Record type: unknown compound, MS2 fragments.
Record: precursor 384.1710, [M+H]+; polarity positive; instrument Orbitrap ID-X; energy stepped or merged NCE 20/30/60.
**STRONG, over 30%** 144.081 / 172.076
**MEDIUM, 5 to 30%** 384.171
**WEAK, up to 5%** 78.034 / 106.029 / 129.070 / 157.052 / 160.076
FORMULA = C24H21N3O2
SMILES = Cc1ccccc1N(Cc1cc2cccc(C)c2[nH]c1=O)C(=O)c1cccnc1
